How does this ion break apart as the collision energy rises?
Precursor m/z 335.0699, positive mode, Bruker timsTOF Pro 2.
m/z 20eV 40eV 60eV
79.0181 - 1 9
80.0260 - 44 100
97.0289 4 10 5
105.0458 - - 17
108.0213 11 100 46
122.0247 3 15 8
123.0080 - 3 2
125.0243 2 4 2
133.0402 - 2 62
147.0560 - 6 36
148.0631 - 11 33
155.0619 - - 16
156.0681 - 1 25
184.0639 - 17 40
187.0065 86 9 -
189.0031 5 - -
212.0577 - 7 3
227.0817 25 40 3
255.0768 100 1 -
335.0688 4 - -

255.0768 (C14H11N2O3+) is most intense at low collision energy but is overtaken by 80.0260 (C5H4O+) at high collision energy.
What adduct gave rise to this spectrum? [M+H]+. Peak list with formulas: 255.0768 C14H11N2O3+; 227.0817 C13H11N2O2+; 148.0631 C8H8N2O+; 147.0560 C8H7N2O+; 133.0402 C7H5N2O+; 105.0458 C6H5N2+; 80.0260 C5H4O+. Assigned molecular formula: C15H14N2O5S. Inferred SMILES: COc1ccc(-c2noc(-c3ccc(CS(C)(=O)=O)o3)n2)cc1. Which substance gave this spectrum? 5-[5-(methanesulfonylmethyl)furan-2-yl]-3-(4-methoxyphenyl)-1,2,4-oxadiazole.
